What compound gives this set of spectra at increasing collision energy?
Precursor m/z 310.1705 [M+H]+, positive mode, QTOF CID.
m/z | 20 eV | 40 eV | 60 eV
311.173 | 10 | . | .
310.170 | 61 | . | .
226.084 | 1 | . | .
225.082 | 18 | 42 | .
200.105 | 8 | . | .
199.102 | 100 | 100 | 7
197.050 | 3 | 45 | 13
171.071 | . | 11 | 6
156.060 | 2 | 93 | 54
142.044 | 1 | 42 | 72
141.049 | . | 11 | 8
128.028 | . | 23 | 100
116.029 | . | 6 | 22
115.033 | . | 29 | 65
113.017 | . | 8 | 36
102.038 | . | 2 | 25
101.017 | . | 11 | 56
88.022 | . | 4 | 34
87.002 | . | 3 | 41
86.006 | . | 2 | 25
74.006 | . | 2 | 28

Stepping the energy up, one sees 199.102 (C8H15N4S+) lose its lead to 128.028 (C4H6N3S+).
fragments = 225.082 C9H13N4OS+; 199.102 C8H15N4S+; 197.050 C7H9N4OS+; 171.071 C6H11N4S+; 156.060 C6H10N3S+; 142.044 C5H8N3S+; 141.049 C6H9N2S+; 128.028 C4H6N3S+
formula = C14H23N5OS
smiles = Cc1nsc(N2CCCN(C(=O)NCC3CCC3)CC2)n1
